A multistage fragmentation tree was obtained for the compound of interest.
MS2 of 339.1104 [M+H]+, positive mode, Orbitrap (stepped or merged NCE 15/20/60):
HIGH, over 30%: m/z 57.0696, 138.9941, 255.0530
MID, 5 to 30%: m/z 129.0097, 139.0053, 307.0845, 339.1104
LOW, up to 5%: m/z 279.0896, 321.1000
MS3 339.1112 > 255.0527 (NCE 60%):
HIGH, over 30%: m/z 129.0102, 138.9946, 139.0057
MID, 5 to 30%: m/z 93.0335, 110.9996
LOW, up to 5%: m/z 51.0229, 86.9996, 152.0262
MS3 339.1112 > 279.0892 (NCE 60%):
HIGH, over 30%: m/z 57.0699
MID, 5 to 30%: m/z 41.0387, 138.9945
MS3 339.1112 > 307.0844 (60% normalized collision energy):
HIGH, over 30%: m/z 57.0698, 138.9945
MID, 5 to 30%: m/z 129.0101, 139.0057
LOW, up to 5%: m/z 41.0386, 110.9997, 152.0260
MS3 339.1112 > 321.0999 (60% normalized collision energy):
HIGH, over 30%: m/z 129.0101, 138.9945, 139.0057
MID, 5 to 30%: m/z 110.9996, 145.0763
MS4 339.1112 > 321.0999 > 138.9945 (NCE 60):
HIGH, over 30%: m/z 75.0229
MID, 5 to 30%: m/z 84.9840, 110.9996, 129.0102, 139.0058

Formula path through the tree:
C16H20ClN2O4+ -(C5H8O)-> C11H12ClN2O3+
C16H20ClN2O4+ -(C2H4O2)-> C14H16ClN2O2+
C16H20ClN2O4+ -(CH4O)-> C15H16ClN2O3+
C16H20ClN2O4+ -(H2O)-> C16H18ClN2O3+ -(C9H14N2O2)-> C7H4ClO+
1. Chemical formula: C16H19ClN2O4
2. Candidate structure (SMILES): COC(=O)C1=NN(C(=O)c2cccc(Cl)c2)C(O)(C(C)(C)C)C1
